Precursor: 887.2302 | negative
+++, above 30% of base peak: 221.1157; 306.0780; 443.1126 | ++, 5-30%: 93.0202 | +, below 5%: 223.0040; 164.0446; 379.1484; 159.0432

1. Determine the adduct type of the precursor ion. [2M-H]-
2. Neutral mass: 444.1191
3. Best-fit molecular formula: C17H19F3N6O3S
4. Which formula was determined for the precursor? C34H37F6N12O6S2-
5. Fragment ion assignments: 221.1157 C9H13N6O-
6. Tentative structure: O=S(=O)(Cc1cccc(C(F)(F)F)c1)NC(CC(C)C)c1nc(-c2nnc[nH]2)no1
7. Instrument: Bruker timsTOF Pro 2
8. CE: stepped 20/40/60 eV
9. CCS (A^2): 276.9
